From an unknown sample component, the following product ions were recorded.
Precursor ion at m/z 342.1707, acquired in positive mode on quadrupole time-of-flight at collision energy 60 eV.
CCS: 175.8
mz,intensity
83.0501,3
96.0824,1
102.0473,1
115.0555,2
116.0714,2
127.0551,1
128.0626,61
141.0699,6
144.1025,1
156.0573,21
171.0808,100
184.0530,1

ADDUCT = [M+H]+
FORMULA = C20H23NO4
GROUPS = amide; methoxy; benzene ring; morpholine
SMILES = COc1ccc2cccc(CC(=O)N3CCOCC34CCOC4)c2c1
NAME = 1-{2,9-dioxa-6-azaspiro[4.5]decan-6-yl}-2-(7-methoxynaphthalen-1-yl)ethan-1-one
